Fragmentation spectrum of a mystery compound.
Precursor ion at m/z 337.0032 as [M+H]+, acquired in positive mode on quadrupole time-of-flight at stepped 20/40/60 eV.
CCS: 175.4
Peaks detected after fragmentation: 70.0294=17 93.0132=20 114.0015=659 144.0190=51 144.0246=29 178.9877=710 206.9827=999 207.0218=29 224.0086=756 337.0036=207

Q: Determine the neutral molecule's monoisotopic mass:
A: 335.9947
Q: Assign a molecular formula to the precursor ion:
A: C12H9ClF3N2O2S+
Q: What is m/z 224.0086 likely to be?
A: C8H6ClF3NO+
Q: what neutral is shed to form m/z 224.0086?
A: C4H3NOS
Q: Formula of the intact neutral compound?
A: C12H8ClF3N2O2S
Q: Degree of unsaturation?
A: 8
Q: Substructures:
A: amide, benzene ring, thiazole, trifluoromethyl, aryl chloride
Q: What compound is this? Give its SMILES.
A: O=C(NCc1csc(=O)[nH]1)c1ccc(Cl)c(C(F)(F)F)c1
Q: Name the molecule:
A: 4-chloro-N-[(2-oxo-2,3-dihydro-1,3-thiazol-4-yl)methyl]-3-(trifluoromethyl)benzamide
